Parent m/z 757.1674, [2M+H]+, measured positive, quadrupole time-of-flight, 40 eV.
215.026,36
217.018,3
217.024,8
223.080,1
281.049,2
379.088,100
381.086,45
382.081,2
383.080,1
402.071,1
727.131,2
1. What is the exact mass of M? 378.0805
2. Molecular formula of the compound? C18H19ClN2O3S
3. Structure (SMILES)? c1cccc(-c2ccc(Cl)c(C(=O)N3CCC(NS(C)(=O)=O)C3)c2)c1
4. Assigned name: N-(1-{4-chloro-[1,1'-biphenyl]-3-carbonyl}pyrrolidin-3-yl)methanesulfonamide
